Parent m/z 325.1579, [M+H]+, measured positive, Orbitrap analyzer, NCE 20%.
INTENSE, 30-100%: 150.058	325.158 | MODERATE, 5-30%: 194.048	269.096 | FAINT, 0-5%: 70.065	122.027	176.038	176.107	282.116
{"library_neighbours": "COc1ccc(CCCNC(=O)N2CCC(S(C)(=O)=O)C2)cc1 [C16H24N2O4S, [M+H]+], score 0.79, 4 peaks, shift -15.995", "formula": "C16H24N2O3S", "neutral_losses": "C4H8 (butene) to 269.096", "smiles": "CC(C)(C)c1ccc(NC(=O)N2CCC(S(C)(=O)=O)C2)cc1"}
